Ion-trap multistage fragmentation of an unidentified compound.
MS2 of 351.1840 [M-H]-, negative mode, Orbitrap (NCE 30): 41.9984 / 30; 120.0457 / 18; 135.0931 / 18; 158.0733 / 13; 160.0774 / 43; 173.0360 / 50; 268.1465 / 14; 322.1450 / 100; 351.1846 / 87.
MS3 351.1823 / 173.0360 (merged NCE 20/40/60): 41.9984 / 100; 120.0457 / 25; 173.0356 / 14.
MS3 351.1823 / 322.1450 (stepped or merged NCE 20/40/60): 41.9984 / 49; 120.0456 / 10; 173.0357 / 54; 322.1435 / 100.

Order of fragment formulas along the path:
C20H23N4O2-, minus C11H18N2 gives C9H5N2O2-
C20H23N4O2-, minus C2H5 gives C18H18N4O2-
Elemental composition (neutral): C20H24N4O2
Which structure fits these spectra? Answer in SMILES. Cn1nc2c(c1CNC(=O)c1cccc(C(=O)NC3CC3)c1)CCCC2
